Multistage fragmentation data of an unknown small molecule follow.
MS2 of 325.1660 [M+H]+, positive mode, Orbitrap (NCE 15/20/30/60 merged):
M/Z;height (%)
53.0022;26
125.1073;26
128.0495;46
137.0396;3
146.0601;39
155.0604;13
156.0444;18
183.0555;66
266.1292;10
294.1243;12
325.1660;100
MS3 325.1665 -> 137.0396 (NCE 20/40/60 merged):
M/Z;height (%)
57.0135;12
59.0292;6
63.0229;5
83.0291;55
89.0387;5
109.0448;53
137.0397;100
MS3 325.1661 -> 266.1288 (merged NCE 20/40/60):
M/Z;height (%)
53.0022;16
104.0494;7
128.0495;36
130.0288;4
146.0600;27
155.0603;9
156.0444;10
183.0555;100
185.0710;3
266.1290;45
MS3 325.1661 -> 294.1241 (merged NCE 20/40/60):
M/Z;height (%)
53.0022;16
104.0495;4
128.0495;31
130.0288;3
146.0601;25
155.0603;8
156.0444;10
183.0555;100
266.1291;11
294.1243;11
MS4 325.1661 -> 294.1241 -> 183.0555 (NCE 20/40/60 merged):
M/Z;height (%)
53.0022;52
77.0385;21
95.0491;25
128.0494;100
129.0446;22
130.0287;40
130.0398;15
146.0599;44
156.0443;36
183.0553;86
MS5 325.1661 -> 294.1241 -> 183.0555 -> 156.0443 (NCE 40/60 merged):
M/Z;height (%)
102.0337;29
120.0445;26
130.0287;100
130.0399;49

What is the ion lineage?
C18H21N4O2+ -(C2H5NO)-> C16H16N3O+
C18H21N4O2+ -(CH5N)-> C17H16N3O2+ -(C6H9NO)-> C11H7N2O+ -(CHN)-> C10H6NO+
1. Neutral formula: C18H20N4O2
2. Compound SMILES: CNC(=O)C1CCCN(C(=O)c2cncnc2-c2ccccc2)C1
